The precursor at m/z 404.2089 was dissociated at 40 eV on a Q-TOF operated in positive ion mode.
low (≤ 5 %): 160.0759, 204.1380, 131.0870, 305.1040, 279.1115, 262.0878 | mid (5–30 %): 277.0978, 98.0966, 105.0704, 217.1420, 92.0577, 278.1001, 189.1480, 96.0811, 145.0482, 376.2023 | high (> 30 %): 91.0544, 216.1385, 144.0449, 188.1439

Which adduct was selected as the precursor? [M+H]+
Neutral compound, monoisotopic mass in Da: 403.2008
Formula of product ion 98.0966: C6H12N+
Which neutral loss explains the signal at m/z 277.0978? C6H13N3
Determine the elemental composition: C23H25N5O2
Identify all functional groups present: amide; benzene ring
Best-matching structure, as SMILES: O=C(NCc1ccc(C(=O)N2CCCCCC2)cc1)c1ccc(-n2ccnn2)cc1
